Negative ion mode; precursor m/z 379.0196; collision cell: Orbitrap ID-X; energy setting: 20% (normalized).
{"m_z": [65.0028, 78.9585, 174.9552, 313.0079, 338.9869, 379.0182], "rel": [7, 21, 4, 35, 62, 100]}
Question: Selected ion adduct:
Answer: [M-H]-
Question: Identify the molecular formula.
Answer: C18H13BrN4O
Question: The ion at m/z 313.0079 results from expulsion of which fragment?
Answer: C4H2O
Question: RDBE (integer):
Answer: 14
Question: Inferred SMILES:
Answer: c1cc2ncnc(Nc3cccc(Br)c3)c2cc1NC(=O)C#CC
